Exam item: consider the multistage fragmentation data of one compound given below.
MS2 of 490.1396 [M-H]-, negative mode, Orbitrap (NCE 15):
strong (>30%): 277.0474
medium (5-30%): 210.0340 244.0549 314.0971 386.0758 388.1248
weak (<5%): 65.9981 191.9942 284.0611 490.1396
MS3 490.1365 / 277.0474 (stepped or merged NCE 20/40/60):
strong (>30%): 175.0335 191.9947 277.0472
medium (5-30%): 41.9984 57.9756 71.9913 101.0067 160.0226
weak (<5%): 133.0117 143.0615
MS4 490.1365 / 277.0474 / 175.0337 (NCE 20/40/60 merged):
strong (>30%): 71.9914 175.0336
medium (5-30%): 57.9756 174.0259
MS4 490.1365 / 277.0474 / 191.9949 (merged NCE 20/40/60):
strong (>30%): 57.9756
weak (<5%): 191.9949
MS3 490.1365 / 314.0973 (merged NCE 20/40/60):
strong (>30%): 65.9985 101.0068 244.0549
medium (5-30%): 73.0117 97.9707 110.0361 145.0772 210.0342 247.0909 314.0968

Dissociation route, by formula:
C25H24N5O2S2-, minus C12H11N3O gives C13H13N2OS2-, minus C4H6OS gives C9H7N2S-
Q: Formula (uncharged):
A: C25H25N5O2S2
Q: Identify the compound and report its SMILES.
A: CCC(Sc1nc(=O)cc(N)n1CCc1ccccc1)C(=O)Nc1nc(-c2ccccc2)cs1
